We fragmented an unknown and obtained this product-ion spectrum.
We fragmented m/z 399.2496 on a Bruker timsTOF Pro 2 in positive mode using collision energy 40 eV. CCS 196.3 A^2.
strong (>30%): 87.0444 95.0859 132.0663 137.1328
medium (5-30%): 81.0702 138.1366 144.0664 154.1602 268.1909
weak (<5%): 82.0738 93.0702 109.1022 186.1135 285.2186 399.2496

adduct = [M+H]+
neutral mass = 398.2417
precursor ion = C20H35N2O6+
fragments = 144.0664 C6H10NO3+, 137.1328 C10H17+, 132.0663 C5H10NO3+, 95.0859 C7H11+, 87.0444 C4H7O2+
formula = C20H34N2O6
rdbe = 5
groups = amide
smiles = CC1(C)CC(NC(=O)C2COCCO2)CC(C)(CNC(=O)C2COCCO2)C1
